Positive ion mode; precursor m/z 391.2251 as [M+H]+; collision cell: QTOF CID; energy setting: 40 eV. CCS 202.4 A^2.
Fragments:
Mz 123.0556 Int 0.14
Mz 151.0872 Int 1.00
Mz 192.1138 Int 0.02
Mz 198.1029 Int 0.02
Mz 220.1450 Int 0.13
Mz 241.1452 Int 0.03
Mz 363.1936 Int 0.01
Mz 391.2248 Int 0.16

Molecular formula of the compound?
C22H26N6O
Structure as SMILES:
CCn1nc(C)c(C(=O)N2CCN(c3ccnc(-c4ccccc4)n3)CC2)c1C
